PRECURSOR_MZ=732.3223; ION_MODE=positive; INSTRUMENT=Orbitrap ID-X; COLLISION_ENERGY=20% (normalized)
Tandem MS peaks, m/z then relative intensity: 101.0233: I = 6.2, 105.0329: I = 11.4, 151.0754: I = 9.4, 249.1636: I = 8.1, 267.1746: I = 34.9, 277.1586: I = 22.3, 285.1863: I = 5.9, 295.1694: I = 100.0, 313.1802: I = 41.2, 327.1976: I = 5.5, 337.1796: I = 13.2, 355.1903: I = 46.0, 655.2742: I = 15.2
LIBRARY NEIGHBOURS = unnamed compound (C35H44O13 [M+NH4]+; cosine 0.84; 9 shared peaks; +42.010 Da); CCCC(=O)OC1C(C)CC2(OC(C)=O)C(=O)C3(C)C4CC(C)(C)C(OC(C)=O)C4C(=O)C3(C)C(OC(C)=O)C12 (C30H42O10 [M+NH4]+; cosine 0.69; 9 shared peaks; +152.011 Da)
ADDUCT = [M+NH4]+
FORMULA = C37H46O14
DIAGNOSTIC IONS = 105.0329 = benzoyl
RDBE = 15
CLASS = Carboxylic acids and derivatives / Hexacarboxylic acids and derivatives
NP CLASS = Terpenoids > Diterpenoids
GROUPS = ester, ketone, alcohol, benzene ring
SMILES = CC(=O)OCC(=O)OC1C2C(OC(=O)c3ccccc3)C(C)CC2(O)C(OC(C)=O)C2(C)C3CC(C)(C)C(=O)C3CC1(OC(C)=O)C2OC(C)=O
REPORTED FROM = Euphorbia paralias, Euphorbia segetalis
